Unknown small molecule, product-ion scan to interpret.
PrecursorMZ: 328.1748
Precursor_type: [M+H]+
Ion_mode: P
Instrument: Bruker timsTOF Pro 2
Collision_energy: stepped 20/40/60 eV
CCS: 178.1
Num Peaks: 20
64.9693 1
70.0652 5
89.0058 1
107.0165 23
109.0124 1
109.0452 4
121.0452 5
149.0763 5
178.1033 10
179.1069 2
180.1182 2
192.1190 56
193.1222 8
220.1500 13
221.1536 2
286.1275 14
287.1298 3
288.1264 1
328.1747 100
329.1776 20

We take [M+H]+, so the intact neutral weighs 328.1748 - 1.0073 = 327.1675 Da.
Of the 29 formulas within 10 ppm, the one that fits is C17H26FNO2S (+2.1 ppm, RDBE 5).
Consistent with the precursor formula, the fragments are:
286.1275 C14H21FNO2S+, loss of propene (C3H6)
220.1500 C14H19FN+, loss of C3H8O2S
192.1190 C12H15FN+, loss of C5H12O2S
178.1033 C11H13FN+, loss of C6H14O2S
149.0763 C10H10F+, loss of C7H17NO2S
121.0452 C8H6F+, loss of C9H21NO2S
109.0452 C7H6F+, loss of C10H21NO2S; fluorobenzyl
107.0165 C3H7O2S+, loss of C14H20FN
70.0652 C4H8N+, loss of C13H19FO2S
Suggested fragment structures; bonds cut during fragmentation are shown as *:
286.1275 *S(=O)(=O)CCCN1CCC(c2ccc(F)cc2)CC1
220.1500 *CCCN1CCC(c2ccc(F)cc2)CC1
192.1190 *CN1CCC(c2ccc(F)cc2)CC1
178.1033 *N1CCC(c2ccc(F)cc2)CC1
Thus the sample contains 4-(4-fluorophenyl)-1-[3-(propane-2-sulfonyl)propyl]piperidine (C17H26FNO2S), drawn as c1cc(C2CCN(CCCS(=O)(=O)C(C)C)CC2)ccc1F.
